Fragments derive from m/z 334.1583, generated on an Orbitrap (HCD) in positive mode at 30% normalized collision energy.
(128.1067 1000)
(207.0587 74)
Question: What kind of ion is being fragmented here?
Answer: [M+H]+
Question: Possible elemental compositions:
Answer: C17H23N3O2S (-0.2 ppm), C8H25FN7O2PS (-0.6 ppm), C10H20FN9OS (+4.4 ppm), C18H24NO3P (+4.9 ppm); 24 CHNOPSFCl formulas within 5 ppm
Question: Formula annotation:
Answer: C17H23N3O2S
Question: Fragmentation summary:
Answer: 207.0587 C10H11N2OS+, 128.1067 C7H14NO+
Question: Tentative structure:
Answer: C(CSc1ncc(-c2ccc(OC)cc2)[nH]1)NC(=O)C(C)(C)C
